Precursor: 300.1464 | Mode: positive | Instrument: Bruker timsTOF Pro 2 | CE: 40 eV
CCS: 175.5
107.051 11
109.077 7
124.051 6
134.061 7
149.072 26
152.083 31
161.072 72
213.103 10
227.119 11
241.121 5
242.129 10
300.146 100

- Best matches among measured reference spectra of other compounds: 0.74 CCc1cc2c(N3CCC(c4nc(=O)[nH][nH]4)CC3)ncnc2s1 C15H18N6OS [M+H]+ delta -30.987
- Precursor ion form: [M+H]+
- Anyone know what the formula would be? C15H17N5O2
- What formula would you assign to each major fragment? 213.103 C13H13N2O+; 161.072 C9H9N2O+; 152.083 C7H10N3O+; 149.072 C8H9N2O+; 134.061 C8H8NO+
- Notes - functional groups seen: benzene ring; piperidine
- Name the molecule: 5-[1-(5-methyl-1,3-benzoxazol-2-yl)piperidin-4-yl]-2,3-dihydro-1H-1,2,4-triazol-3-one
- Tentative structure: Cc1ccc2oc(N3CCC(c4nc(=O)[nH][nH]4)CC3)nc2c1
